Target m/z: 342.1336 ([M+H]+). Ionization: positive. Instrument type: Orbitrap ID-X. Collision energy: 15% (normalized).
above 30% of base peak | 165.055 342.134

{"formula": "C19H19NO5", "fragments": "165.055 C9H9O3+", "smiles": "COc1ccc(OC)c(C(=O)N2CCc3c(cccc3C(=O)O)C2)c1"}
